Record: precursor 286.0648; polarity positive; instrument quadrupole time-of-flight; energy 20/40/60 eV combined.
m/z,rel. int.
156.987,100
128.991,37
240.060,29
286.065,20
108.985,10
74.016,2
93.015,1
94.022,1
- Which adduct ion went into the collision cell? [M+H]+
- What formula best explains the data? C13H13ClFNO3
- Annotated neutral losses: CH2O2 (formic acid (or H2O + CO)) to 240.060
- What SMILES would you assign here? CC1(C(=O)O)CCN(C(=O)c2cc(Cl)ccc2F)C1
